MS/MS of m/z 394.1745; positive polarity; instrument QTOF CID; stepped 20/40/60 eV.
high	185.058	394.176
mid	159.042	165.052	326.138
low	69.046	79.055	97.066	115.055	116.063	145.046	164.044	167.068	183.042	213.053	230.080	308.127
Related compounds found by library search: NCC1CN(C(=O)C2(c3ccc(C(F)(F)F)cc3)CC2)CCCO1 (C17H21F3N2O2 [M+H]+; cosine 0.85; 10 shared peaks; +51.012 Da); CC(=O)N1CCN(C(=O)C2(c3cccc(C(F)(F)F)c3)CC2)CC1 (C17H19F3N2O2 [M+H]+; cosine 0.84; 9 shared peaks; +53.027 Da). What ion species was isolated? [M+H]+. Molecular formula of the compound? C20H22F3N3O2. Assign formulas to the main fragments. 326.138 C17H19F3NO2+, 230.080 C11H11F3NO+, 185.058 C10H8F3+, 159.042 C8H6F3+. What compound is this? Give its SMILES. O=C(NC1CC(Cn2ccnc2)CC1O)C1(c2cccc(C(F)(F)F)c2)CC1.
